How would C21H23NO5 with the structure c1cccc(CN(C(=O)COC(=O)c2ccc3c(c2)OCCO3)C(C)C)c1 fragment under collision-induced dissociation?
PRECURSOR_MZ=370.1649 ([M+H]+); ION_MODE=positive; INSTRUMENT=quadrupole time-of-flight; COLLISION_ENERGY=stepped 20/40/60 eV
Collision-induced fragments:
ion 79.054: 0.02; ion 91.054: 0.03; ion 107.013: 0.14; ion 135.045: 0.16; ion 163.040: 1.00; ion 221.045: 0.03; ion 253.086: 0.03
Collision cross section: 192.0
